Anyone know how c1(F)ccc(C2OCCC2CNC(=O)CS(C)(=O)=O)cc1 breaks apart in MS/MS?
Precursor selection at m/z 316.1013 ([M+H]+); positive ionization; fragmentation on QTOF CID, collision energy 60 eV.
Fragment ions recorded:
data = [(78.986, 83), (109.046, 165), (115.055, 61), (133.045, 129), (145.046, 102), (146.053, 999), (160.069, 41)]
CCS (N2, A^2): 172.3
